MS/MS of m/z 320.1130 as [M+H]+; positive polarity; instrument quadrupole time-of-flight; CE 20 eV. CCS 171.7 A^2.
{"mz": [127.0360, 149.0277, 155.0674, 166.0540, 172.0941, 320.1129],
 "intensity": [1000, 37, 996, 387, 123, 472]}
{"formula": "C14H19F2NO3S", "smiles": "CCCS(=O)(=O)CC(=O)NCC(C)c1ccc(F)c(F)c1", "name": "N-[2-(3,4-difluorophenyl)propyl]-2-(propane-1-sulfonyl)acetamide"}
